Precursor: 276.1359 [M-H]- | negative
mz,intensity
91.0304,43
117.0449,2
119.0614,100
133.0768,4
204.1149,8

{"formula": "C14H19N3O3", "fragments": "204.1149 C11H14N3O-; 119.0614 C7H7N2-; 91.0304 C5H3N2-", "name": "3-[1-(2-cyclopropylpyrimidin-4-yl)-N-(propan-2-yl)formamido]propanoic acid", "smiles": "CC(C)N(CCC(=O)O)C(=O)c1ccnc(C2CC2)n1", "instrument": "Bruker timsTOF Pro 2", "collision_energy": "40 eV", "ccs": "172.1"}
